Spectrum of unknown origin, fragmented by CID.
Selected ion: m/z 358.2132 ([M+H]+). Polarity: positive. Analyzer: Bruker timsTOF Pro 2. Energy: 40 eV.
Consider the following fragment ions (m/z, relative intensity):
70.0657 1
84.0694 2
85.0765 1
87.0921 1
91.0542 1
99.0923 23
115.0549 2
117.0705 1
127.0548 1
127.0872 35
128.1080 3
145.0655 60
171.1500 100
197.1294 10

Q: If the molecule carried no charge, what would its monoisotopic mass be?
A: 357.2052
Q: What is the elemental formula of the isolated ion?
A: C20H28N3O3+
Q: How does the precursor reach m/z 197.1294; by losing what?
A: C10H11NO
Q: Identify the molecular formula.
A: C20H27N3O3
Q: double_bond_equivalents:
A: 9
Q: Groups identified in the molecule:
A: tertiary amine, urea, benzene ring, piperazine, furan
Q: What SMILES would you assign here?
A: Cc1c(CNC(=O)N2CCN(CC3CCOC3)CC2)oc2ccccc12
Q: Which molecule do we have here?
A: N-[(3-methyl-1-benzofuran-2-yl)methyl]-4-[(oxolan-3-yl)methyl]piperazine-1-carboxamide
